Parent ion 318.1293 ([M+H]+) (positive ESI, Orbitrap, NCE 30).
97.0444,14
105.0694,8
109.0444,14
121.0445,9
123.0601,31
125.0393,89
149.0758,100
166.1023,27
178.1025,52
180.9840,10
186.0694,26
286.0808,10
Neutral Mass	317.1227
Formula	C18H17F2NO2
Diagnostic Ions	109.0444 = fluorobenzyl
Smiles	O=C(COc1ccc(F)cc1)NCC1(c2ccc(F)cc2)CC1
